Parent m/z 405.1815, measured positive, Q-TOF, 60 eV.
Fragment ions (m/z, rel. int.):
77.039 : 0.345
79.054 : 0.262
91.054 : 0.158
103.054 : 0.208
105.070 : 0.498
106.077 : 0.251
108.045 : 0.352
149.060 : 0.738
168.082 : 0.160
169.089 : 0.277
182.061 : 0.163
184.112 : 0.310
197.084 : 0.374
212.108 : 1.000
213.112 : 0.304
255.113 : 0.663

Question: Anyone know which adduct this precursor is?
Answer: [M+H]+
Question: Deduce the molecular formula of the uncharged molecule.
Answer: C24H24N2O4
Question: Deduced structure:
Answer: Cc1ccc(C)c(Oc2ccc(CNC(=O)Cc3ccc4c(c3)OCCO4)cn2)c1
